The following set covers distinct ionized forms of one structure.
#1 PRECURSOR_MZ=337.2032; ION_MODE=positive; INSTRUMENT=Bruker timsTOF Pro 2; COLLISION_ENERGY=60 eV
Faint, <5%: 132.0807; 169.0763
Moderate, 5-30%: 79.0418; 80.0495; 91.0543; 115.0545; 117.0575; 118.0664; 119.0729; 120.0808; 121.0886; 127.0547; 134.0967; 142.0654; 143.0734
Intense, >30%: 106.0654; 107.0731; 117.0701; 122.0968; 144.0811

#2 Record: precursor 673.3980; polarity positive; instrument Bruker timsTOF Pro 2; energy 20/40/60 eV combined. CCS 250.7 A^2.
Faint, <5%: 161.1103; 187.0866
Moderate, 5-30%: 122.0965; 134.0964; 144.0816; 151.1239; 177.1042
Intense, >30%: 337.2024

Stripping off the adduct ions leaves 336.1959 from 337.2032 as [M+H]+, 336.1954 from 673.3980 as [2M+H]+.
Q: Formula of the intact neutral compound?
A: C20H24N4O
Q: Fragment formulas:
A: from the [M+H]+ precursor, 144.0811 C10H10N+; 122.0968 C8H12N+; 117.0701 C9H9+; 107.0731 C7H9N+; 106.0654 C7H8N+
Q: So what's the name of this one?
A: 3-[2-(1H-indol-4-yl)ethyl]-1-[2-methyl-2-(pyridin-4-yl)propyl]urea
Q: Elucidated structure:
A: CC(C)(CNC(=O)NCCc1cccc2[nH]ccc12)c1ccncc1
